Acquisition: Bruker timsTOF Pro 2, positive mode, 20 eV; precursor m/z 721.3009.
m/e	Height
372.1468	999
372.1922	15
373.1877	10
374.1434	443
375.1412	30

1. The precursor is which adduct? [2M+Na]+
2. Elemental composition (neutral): C18H24ClN3O2
